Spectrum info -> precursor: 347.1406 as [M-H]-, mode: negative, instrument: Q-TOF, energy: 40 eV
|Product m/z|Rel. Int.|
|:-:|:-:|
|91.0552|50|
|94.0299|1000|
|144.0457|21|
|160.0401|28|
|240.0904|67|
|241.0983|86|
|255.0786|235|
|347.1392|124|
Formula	C21H20N2O3
Smiles	O=C(NCc1cccc(COCc2ccccc2)c1)c1cc[nH]c(=O)c1
Name	N-({3-[(benzyloxy)methyl]phenyl}methyl)-2-oxo-1,2-dihydropyridine-4-carboxamide
